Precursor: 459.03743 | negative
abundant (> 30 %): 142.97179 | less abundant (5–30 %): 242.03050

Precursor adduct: [M+Cl]-. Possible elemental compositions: C19H21ClN2O3S2 (-0.4 ppm), C28H12N2OS (+2.3 ppm), C13H21F4N2O3PS2 (+3.1 ppm), C16H19ClF6O2S (-4.3 ppm); 149 CHNOPSFCl formulas within 5 ppm. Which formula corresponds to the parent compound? C19H21ClN2O3S2. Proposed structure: CC(Sc1ccc(Cl)cc1)C(=O)Nc1ccc(S(=O)(=O)N2CCCC2)cc1. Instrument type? Orbitrap ID-X. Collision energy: NCE 60.
